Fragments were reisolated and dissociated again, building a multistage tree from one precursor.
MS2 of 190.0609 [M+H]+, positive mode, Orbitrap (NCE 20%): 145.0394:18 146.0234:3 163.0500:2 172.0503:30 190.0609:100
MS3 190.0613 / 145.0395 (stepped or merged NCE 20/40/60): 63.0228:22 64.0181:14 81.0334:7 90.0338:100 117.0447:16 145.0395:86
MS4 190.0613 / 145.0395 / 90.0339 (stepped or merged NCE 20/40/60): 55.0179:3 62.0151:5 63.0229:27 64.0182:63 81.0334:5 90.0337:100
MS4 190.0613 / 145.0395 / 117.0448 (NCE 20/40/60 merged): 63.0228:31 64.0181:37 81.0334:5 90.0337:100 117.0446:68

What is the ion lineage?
C9H8N3O2+, minus CH3NO gives C8H5N2O+, minus C2HNO gives C6H4N+
C9H8N3O2+, minus CH3NO gives C8H5N2O+, minus CO gives C7H5N2+
1. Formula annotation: C9H7N3O2
2. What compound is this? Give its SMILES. O=C(O)c1ccccc1-n1cncn1
